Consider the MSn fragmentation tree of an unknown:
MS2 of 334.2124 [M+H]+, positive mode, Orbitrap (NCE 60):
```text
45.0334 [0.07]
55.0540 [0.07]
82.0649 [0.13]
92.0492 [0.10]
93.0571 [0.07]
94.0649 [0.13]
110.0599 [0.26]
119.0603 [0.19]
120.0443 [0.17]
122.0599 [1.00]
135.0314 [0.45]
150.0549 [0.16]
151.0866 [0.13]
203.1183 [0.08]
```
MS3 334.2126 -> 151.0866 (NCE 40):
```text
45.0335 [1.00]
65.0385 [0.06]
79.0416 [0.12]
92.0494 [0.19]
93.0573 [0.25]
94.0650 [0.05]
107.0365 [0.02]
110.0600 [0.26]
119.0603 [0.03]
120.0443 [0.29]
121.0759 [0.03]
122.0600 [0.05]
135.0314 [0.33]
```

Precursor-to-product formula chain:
C18H28N3O3+ -(C10H17NO2)-> C8H11N2O+
Q: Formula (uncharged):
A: C18H27N3O3
Q: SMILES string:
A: c1ncccc1C(C(=O)OC)N1CCC(CO)(NCC2CC2)CC1
